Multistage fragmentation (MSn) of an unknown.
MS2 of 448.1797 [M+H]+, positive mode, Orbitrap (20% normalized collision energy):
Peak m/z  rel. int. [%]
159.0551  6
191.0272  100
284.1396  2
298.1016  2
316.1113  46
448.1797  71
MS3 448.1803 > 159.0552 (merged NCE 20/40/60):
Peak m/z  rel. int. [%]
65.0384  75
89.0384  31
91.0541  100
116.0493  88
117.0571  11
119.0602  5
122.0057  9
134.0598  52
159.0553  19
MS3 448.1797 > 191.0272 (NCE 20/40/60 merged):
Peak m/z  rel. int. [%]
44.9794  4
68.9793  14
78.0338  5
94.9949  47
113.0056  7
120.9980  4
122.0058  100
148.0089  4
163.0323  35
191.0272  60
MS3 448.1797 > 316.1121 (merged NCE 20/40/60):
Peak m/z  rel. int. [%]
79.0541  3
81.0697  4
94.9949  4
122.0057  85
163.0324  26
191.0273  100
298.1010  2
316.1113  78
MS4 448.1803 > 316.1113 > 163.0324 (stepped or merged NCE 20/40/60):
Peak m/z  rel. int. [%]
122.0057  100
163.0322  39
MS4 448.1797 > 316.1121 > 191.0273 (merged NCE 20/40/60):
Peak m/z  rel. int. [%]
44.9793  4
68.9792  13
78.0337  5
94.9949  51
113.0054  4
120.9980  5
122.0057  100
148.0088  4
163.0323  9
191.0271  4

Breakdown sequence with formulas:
C24H26N5O2S+ -(C15H19N3OS)-> C9H7N2O+
C24H26N5O2S+ -(C15H19N3O)-> C9H7N2OS+
formula: C24H25N5O2S
smiles: Cc1ccccc1-c1noc(CC2CCCN(C(=O)c3cc(-c4cccs4)nn3C)C2)n1
